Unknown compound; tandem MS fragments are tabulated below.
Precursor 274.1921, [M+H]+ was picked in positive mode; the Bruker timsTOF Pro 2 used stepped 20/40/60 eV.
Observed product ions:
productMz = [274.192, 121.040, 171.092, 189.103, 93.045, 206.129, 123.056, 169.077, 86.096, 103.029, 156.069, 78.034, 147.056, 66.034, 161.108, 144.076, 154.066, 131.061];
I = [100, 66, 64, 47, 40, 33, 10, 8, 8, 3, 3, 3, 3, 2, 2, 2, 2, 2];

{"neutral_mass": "273.1841", "fragments": "206.129 C11H16N3O+; 189.103 C11H13N2O+; 171.092 C11H11N2+; 169.077 C11H9N2+; 123.056 C6H7N2O+; 121.040 C6H5N2O+; 93.045 C5H5N2+; 86.096 C5H12N+", "formula": "C16H23N3O", "groups": "amide; aniline nitrogen; pyridine; pyrrolidine", "smiles": "CC1CCN(C(=O)c2cccnc2NC2CCCC2)C1", "name": "N-cyclopentyl-3-(3-methylpyrrolidine-1-carbonyl)pyridin-2-amine"}
